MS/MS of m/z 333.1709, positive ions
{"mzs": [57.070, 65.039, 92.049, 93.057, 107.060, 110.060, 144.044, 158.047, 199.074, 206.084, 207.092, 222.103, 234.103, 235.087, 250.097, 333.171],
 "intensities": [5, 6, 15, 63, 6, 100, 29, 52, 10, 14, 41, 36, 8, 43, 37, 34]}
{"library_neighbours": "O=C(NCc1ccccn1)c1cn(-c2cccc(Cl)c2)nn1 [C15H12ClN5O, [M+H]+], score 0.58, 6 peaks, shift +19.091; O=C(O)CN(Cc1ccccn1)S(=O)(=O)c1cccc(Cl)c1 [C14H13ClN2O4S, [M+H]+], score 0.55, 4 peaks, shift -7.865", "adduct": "[M+H]+", "formula": "C20H20N4O", "rdbe": "13", "smiles": "CCCCc1nnc(-c2cc3ccccc3n2Cc2ccccn2)o1", "instrument": "Orbitrap ID-X", "collision_energy": "45% (normalized)"}
